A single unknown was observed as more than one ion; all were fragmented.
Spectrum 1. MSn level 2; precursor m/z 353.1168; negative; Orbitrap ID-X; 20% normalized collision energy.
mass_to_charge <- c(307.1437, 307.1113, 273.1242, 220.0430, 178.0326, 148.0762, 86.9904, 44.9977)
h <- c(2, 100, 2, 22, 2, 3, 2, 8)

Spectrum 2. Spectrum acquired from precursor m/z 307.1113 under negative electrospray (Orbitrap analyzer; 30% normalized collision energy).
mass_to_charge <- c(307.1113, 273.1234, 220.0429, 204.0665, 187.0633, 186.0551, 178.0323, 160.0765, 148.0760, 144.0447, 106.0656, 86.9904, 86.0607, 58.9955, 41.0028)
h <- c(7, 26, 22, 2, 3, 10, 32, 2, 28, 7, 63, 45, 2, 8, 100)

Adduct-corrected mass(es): 308.1186 from 353.1168 as [M+HCOO]-, 308.1186 from 307.1113 as [M-H]-.
Which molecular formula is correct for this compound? C15H20N2O3S
Assigned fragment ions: from the [M-H]- precursor, 178.0323 C9H8NOS-, 148.0760 C9H10NO-, 106.0656 C7H8N-, 86.9904 C3H3OS-, 41.0028 C2HO-
Elucidated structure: Cc1ccc(NC(=O)CSCC(=O)N2CCOCC2)cc1
